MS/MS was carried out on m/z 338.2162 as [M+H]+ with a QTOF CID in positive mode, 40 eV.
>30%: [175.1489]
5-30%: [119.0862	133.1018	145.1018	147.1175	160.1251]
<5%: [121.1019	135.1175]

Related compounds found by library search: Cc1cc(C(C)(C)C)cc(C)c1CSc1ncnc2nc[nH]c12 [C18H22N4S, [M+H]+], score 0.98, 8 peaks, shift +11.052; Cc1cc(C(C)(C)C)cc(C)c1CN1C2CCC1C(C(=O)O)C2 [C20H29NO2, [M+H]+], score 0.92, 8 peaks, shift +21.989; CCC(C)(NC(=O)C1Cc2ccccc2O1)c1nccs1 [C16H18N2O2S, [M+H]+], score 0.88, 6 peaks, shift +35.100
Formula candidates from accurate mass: C16H30ClF2N3 (-2.1 ppm), C19H31NO2S (+4.1 ppm), C10H28N9O2P (-4.3 ppm), C11H27N7O5 (+4.6 ppm), C16H29F2NO4 (+7.3 ppm); 16 CHNOPSFCl formulas within 10 ppm
What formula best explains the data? C19H31NO2S
Groups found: sulfone, tertiary amine, benzene ring
Report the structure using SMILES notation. Cc1cc(C(C)(C)C)cc(C)c1CN1CCS(=O)(=O)CCC1C
